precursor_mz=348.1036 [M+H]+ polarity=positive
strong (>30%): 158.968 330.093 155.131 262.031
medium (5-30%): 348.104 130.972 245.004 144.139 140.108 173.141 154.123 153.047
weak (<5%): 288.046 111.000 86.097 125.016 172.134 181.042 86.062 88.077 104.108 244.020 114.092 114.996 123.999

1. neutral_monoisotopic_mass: 347.0958
2. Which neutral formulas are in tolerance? C15H22ClNO4S (+1.5 ppm), C12H26ClNO4S2 (-8.2 ppm), C10H20ClF2N5O2S (-8.9 ppm), C12H18ClN5O5 (-9.6 ppm); 87 CHNOPSFCl formulas within 10 ppm
3. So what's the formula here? C15H22ClNO4S
4. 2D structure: CC(CO)C(C)NC(=O)C(C)(C)S(=O)(=O)c1ccc(Cl)cc1
5. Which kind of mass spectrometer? Bruker timsTOF Pro 2
6. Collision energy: 20/40/60 eV combined
7. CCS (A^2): 175.9
